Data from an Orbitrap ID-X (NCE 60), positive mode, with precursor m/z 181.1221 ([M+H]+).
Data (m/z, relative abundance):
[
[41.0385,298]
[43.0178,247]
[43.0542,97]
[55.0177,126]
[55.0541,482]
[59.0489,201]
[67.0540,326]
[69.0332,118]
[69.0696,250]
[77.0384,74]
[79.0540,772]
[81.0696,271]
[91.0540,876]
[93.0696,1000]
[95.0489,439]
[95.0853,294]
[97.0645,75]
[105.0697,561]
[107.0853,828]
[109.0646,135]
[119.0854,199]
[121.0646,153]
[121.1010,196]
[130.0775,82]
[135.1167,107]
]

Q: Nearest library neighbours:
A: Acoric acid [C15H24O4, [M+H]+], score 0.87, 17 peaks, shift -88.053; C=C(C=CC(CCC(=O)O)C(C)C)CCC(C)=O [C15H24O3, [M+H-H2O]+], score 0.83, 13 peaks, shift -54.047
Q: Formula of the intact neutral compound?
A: C11H16O2
Q: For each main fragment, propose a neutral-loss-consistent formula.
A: 107.0853 C8H11+, 93.0696 C7H9+, 91.0540 C7H7+
Q: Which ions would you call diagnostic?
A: 69.0696 = prenyl cation
Q: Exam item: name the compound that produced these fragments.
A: Dihydroactinidiolide
Q: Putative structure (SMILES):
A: CC1(C)CCCC2(C)OC(=O)C=C12
Q: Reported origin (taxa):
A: Nicotiana tabacum, Vitis vinifera, Centipeda minima, among others
